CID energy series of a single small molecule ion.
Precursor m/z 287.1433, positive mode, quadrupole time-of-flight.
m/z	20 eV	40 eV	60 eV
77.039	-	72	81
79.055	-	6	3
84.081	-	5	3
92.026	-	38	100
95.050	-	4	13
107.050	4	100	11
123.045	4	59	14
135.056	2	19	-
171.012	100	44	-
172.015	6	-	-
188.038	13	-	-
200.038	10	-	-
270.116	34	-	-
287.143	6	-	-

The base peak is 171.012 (C7H7O3S+) when the collision energy is low and 92.026 (C6H4O+) when it is high.
Q: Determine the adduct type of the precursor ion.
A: [M+H]+
Q: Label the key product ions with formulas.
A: 270.116 C13H20NO3S+; 188.038 C7H10NO3S+; 171.012 C7H7O3S+; 107.050 C7H7O+; 95.050 C6H7O+; 92.026 C6H4O+; 77.039 C6H5+
Q: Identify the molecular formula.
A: C13H22N2O3S
Q: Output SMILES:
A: CCC(N)(CC)CNS(=O)(=O)c1ccc(OC)cc1
